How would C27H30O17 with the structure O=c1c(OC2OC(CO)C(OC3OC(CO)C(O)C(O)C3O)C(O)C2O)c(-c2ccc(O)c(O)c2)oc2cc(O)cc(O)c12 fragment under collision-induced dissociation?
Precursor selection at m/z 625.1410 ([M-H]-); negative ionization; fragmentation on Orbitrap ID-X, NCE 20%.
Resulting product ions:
* mz:625.139 int:999 = C27H29O17-
* mz:300.025 int:788 = C15H8O7-
* mz:301.034 int:320 = C15H9O7-
* mz:178.998 int:113
